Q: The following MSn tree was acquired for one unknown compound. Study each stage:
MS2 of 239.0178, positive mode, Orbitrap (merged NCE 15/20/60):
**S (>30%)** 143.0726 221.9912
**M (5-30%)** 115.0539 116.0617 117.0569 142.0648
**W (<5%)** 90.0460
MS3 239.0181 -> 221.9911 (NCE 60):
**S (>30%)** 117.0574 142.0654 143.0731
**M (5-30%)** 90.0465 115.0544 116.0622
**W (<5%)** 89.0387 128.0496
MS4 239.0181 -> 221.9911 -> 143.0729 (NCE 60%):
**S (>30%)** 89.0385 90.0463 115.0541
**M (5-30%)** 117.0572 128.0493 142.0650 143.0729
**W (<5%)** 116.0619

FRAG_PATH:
C10H12BrN2+ -(H3N)-> C10H9BrN+ -(Br)-> C10H9N+
- Which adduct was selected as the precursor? [M+H]+
- Suggest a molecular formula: C10H11BrN2
- Structural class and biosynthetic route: Alkaloids; Tryptophan alkaloids; Simple indole alkaloids
- What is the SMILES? NCCc1c[nH]c2cc(Br)ccc12
- Title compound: 2-(6-bromo-1H-indol-3-yl)ethanamine
- From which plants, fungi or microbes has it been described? Didemnum candidum
